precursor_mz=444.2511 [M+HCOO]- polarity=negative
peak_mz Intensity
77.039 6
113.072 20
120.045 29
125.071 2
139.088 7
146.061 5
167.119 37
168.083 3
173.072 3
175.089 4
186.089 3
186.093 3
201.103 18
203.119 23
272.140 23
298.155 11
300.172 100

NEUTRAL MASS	399.2522
FORMULA	C23H33N3O3
SMILES	C1CCC(C(=O)NC2CCN(C(=O)c3ccccc3)CC2)N1C(=O)CC(C)(C)C
NAME	N-(1-benzoylpiperidin-4-yl)-1-(3,3-dimethylbutanoyl)pyrrolidine-2-carboxamide
INSTRUMENT	Bruker timsTOF Pro 2
COLLISION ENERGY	60 eV
CCS	214.2
